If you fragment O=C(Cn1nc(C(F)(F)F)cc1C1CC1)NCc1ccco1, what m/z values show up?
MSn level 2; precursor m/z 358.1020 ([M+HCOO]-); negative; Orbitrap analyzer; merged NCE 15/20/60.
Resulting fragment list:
41.998 -> 3 CNO-
44.998 -> 48
68.995 -> 4 CF3-
169.057 -> 9 C8H7F2N2-
175.048 -> 9 C7H6F3N2-
187.048 -> 5 C8H6F3N2-
312.097 -> 100 C14H13F3N3O2-
